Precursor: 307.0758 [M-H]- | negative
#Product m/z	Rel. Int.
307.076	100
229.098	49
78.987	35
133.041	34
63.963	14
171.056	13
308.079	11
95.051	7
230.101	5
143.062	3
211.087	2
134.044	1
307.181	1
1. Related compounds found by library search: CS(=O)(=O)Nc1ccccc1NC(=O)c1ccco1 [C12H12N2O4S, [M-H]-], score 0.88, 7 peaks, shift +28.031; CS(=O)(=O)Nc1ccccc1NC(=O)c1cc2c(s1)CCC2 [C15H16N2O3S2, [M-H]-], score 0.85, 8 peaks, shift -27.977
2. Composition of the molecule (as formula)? C14H16N2O4S
3. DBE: 8
4. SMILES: CCc1ccc(C(=O)Nc2ccccc2NS(C)(=O)=O)o1
5. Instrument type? Bruker timsTOF Pro 2
6. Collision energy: 20/40/60 eV combined
7. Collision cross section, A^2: 171.7
